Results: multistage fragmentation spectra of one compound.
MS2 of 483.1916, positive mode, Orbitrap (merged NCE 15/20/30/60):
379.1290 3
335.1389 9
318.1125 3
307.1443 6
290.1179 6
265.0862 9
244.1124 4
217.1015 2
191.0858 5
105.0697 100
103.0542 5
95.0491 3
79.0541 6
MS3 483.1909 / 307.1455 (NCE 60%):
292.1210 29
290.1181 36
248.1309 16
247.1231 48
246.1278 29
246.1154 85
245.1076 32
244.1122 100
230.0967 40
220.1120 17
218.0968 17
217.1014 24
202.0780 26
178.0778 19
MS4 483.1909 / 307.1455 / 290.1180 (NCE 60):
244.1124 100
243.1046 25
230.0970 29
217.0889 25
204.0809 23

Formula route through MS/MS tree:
C29H27N2O5+, minus C10H8O3 gives C19H19N2O2+, minus H3N gives C19H16NO2+
- PRECURSOR_TYPE: [M+H]+
- Molecular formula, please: C29H26N2O5
- Candidate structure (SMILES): CC(OC(=O)Nc1c(C)noc1-c1ccc(-c2ccc(C3(C(=O)O)CC3)cc2)cc1)c1ccccc1
